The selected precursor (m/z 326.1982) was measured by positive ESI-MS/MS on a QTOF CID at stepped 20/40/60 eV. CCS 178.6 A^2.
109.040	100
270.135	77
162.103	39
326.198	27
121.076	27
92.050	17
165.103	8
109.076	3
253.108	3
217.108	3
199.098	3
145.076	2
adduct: [M+H]+
neutral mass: 325.1903
candidate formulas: C18H23N5O (+2.0 ppm), C15H29F2NO2S (+6.8 ppm), C14H29ClFN3O2 (-7.1 ppm); 21 CHNOPSFCl formulas within 10 ppm
formula: C18H23N5O
fragments: 270.135 C14H16N5O+, 162.103 C9H12N3+, 121.076 C7H9N2+, 109.040 C5H5N2O+, 92.050 C6H6N+
neutral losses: C4H8 (butene) to 270.135
smiles: Cc1cc(C(=O)N(CCC#N)Cc2ccccn2)nn1C(C)(C)C
